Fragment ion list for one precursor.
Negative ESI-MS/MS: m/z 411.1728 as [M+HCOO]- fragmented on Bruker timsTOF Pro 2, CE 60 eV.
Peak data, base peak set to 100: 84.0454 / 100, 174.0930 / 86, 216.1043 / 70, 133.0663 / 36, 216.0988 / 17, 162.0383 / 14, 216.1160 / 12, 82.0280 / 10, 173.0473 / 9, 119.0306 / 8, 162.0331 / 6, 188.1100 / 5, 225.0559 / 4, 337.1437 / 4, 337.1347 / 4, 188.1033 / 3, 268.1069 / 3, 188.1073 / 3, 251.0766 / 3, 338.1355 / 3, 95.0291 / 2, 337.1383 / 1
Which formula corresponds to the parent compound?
C22H23FN2O2
What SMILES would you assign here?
O=C(NC1(c2ccc(F)cc2)CCC1)c1cccc(CN2CCCC2=O)c1
